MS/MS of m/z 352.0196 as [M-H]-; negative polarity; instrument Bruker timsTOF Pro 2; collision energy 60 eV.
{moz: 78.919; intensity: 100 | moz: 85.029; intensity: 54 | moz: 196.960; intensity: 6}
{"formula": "C15H16BrNO4", "fragments": "196.960 C8H6BrO-, 85.029 C4H5O2-, 78.919 Br-", "diagnostic_ions": "78.919 = bromide", "groups": "carboxylic acid; amide; benzene ring; morpholine; aryl bromide", "smiles": "O=C(O)C1(C(=O)N2CCOC(c3ccc(Br)cc3)C2)CC1"}
